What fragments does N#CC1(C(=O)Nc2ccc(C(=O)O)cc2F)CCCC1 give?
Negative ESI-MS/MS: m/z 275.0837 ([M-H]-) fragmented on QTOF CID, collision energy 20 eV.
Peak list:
#Peak m/z | abundance | annotation
94.0661 | 7 | C6H8N-
136.0206 | 28 | C7H3FNO-
180.0104 | 99 | C8H3FNO3-
211.0877 | 62 | C13H11N2O-
255.0775 | 34 | C14H11N2O3-
275.0839 | 100 | C14H12FN2O3-
